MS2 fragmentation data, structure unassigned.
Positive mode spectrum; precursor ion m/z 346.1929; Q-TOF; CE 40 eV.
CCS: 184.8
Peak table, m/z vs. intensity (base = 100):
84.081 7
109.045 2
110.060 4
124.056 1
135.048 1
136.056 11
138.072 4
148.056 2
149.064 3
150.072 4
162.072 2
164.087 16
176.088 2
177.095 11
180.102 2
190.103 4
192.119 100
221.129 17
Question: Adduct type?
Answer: [M+H]+
Question: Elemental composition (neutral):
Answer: C19H24FN3O2
Question: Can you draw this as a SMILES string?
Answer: Cc1cc(F)ccc1N1CCCC(NC(=O)Cc2c(C)noc2C)C1
